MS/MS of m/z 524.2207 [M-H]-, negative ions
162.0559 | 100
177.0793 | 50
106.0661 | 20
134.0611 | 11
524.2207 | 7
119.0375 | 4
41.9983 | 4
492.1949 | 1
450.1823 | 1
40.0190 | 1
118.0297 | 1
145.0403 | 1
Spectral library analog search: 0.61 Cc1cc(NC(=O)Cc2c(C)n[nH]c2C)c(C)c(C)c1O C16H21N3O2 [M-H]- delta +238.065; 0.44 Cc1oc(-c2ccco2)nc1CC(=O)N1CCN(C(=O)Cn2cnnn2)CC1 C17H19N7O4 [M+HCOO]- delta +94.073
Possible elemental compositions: C21H32FN9O4S (-0.4 ppm), C37H29F2N (+2.2 ppm), C31H31N3O5 (+3.1 ppm), C19H40FNO12S (+4.7 ppm), C21H41ClN5O4PS (-4.9 ppm); 157 CHNOPSFCl formulas within 5 ppm
Assigned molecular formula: C31H31N3O5
Any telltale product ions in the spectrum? 41.9983 = cyanate
Identify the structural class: Benzodiazines
Annotation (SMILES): COc1ccc(C2Nc3ccccc3C(=O)N2Cc2ccco2)cc1COc1c(C)cc(NC(C)=O)cc1C
MS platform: Orbitrap ID-X, MSn scans merged into one pseudo-MS2
Collision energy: stepped or merged NCE 20/30/40/60
